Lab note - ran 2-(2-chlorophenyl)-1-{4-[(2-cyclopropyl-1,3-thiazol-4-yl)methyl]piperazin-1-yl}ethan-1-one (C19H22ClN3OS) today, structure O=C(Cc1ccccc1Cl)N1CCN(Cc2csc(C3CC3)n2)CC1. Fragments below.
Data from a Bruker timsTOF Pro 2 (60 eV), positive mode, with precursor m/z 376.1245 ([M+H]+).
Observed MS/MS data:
138.038 ... 100; 70.996 ... 79; 125.016 ... 28; 68.050 ... 13; 123.014 ... 4; 137.030 ... 3; 84.069 ... 2; 94.065 ... 2
Ion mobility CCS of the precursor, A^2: 189.2
